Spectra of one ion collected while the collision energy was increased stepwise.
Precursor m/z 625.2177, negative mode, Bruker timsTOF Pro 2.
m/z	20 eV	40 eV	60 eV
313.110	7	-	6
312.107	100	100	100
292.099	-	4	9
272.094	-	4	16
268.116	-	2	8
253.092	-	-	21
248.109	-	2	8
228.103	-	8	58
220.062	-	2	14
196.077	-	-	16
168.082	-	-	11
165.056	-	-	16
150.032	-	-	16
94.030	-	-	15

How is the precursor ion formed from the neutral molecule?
[2M-H]-
Assigned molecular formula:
C15H17F2NO4
Deduced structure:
COc1cc(C(=O)O)ccc1CCNC(=O)C1C(C)C1(F)F
